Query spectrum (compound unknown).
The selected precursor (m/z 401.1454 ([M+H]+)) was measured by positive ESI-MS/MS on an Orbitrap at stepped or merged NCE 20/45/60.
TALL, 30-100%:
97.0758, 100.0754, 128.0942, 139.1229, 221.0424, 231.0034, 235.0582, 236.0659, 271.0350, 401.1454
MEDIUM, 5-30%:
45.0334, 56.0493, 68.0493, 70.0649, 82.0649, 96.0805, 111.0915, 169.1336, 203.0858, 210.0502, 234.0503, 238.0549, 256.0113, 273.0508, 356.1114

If [M+H]+ is correct, the neutral compound is 401.1454 - 1.0073 = 400.1381 Da.
Even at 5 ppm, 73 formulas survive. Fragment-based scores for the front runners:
C22H25ClN2OS +1.3 ppm, 100%
C21H25N2O2PS +1.7 ppm, 100%
C14H21ClN8O4 +1.7 ppm, 99%
C12H20N10O4S -2.1 ppm, 98%
C20H24N4OS2 -2.6 ppm, 100%
Fragment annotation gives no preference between C22H25ClN2OS and C20H24N4OS2; C22H25ClN2OS is the formula (+1.3 ppm, RDBE 11).
Consistent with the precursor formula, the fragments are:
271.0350 C16H12ClS+, loss of C6H14N2O
231.0034 C13H8ClS+, loss of C9H18N2O
221.0424 C15H9S+, loss of C7H17ClN2O
139.1229 C8H15N2+, loss of C14H11ClOS
128.0942 C6H12N2O+, loss of C16H14ClS
100.0754 C5H10NO+, loss of C17H16ClNS
97.0758 C5H9N2+, loss of C17H17ClOS
The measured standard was Zuclopenthixol (C22H25ClN2OS), SMILES OCCN1CCN(CCC=C2c3ccccc3Sc3ccc(Cl)cc32)CC1.
